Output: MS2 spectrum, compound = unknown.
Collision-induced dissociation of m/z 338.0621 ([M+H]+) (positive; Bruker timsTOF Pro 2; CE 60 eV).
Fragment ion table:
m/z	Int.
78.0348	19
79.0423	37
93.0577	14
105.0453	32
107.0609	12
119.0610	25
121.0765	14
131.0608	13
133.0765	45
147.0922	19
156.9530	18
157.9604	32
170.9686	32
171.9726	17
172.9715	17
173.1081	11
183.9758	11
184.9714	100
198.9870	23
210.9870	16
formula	C13H16BrN5O
smiles	OC1(Cn2ccnn2)CCCN(c2ccncc2Br)C1
